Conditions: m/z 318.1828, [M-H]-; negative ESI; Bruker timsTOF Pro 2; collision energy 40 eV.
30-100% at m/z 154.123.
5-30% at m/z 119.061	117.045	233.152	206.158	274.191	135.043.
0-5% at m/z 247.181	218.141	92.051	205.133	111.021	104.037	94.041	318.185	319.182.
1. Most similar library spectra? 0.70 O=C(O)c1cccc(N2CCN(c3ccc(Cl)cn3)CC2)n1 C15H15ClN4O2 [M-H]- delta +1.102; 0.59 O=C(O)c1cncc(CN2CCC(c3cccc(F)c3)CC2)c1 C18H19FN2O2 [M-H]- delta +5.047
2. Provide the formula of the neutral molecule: C17H25N3O3
3. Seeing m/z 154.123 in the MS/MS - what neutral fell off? C8H8N2O2
4. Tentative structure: CC(C)(C(=O)NC1CCCn2nc(C(=O)O)cc21)C1CCCC1
5. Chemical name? 4-(2-cyclopentyl-2-methylpropanamido)-4H,5H,6H,7H-pyrazolo[1,5-a]pyridine-2-carboxylic acid
